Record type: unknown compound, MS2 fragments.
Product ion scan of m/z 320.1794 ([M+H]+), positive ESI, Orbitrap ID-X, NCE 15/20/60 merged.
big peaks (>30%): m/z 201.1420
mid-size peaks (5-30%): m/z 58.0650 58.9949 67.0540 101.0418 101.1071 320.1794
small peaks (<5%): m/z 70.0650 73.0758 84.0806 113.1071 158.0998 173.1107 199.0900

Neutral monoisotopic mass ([M+H]+): 320.1794 - 1.0073 = 319.1721 Da
Neutral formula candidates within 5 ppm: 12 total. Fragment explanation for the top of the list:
C17H25N3OS +0.9 ppm, 100%
C14H26FN3O2S -2.7 ppm, 100%
C12H25F4N3S +5.0 ppm, 95%
Equal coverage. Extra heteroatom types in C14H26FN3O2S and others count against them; C17H25N3OS stands (+0.9 ppm, RDBE 7).
So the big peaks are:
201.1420 C10H21N2S+, loss of C7H5NO
101.1071 C5H13N2+, loss of C12H13NOS
101.0418 C5H9S+, loss of C12H17N3O
67.0540 C5H7+, loss of C12H19N3OS
58.9949 C2H3S+, loss of C15H23N3O
58.0650 C3H8N+, loss of C14H18N2OS
Product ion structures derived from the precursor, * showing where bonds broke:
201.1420 *N1CCCN(C2CCSCC2)CC1
101.1071 *N1CCCN(*)CC1
101.0418 *C1CCSCC1
Spectrum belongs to N-phenyl-4-(thian-4-yl)-1,4-diazepane-1-carboxamide (C17H25N3OS); structure given as C(=O)(Nc1ccccc1)N1CCCN(C2CCSCC2)CC1.
